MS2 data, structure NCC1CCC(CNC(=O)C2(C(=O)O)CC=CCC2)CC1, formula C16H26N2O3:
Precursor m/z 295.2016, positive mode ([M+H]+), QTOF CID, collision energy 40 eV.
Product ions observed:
big peaks [30-100%] at m/z 126.1287 109.1020 81.0708 79.0551.
mid-size peaks [5-30%] at m/z 169.1337 152.1075 107.0861 107.0500.
